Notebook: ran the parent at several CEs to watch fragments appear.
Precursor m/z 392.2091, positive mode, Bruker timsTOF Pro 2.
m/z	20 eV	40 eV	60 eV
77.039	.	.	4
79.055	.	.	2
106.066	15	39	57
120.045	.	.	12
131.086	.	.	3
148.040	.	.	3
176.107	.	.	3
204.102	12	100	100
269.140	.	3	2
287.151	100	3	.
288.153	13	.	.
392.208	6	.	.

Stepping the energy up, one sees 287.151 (C15H19N4O2+) lose its lead to 204.102 (C12H14NO2+).
What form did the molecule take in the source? [M+H]+. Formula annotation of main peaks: 287.151 C15H19N4O2+, 204.102 C12H14NO2+, 120.045 C7H6NO+, 106.066 C7H8N+. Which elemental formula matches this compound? C22H25N5O2. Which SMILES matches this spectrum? C1Cc2[nH]c(=O)c(C(=O)Nc3ccn(CCc4ccncc4)n3)cc2CC1(C)C. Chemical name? 6,6-dimethyl-2-oxo-N-{1-[2-(pyridin-4-yl)ethyl]-1H-pyrazol-3-yl}-1,2,5,6,7,8-hexahydroquinoline-3-carboxamide.
